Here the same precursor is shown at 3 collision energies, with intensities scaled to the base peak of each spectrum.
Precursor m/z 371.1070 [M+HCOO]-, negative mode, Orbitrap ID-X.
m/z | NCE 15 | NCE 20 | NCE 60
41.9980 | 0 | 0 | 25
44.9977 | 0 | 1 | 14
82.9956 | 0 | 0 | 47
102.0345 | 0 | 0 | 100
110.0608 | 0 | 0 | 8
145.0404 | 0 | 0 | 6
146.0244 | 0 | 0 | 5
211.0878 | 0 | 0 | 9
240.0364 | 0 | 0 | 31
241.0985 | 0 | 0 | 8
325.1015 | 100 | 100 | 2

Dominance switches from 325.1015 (C18H17N2O2S-) to 102.0345 (C7H4N-) across the collision energy range.
{"fragments": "325.1015 C18H17N2O2S-, 240.0364 C13H8N2OS-, 102.0345 C7H4N-, 82.9956 C4H3S-, 41.9980 CNO-", "formula": "C18H18N2O2S", "smiles": "N#Cc1cccc(C(=O)NC(c2cccs2)C2CCOCC2)c1"}
